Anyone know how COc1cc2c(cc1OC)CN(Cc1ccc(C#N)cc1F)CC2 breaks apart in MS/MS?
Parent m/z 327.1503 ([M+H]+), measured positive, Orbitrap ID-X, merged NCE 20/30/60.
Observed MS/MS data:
M/Z, rel. int.
134.0397, 100
327.1500, 99
165.0909, 38
179.1065, 35
163.0664, 31
176.0830, 12
193.1096, 12
164.0830, 11
161.0594, 7
105.0695, 5
178.0861, 5
133.0644, 5
177.0909, 4
121.0644, 3
151.0751, 3
150.0672, 3
149.0594, 3
